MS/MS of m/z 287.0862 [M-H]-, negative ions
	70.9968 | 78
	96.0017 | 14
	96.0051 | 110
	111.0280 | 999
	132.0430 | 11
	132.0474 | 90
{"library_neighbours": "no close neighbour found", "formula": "C15H16N2O2S", "fragments": "111.0280 C6H7S-; 96.0051 C5H4S-", "smiles": "Cc1cc(C(=O)Nc2ccc(CC(N)=O)cc2)sc1C", "instrument": "Bruker timsTOF Pro 2", "collision_energy": "40 eV", "ccs": "176.8"}
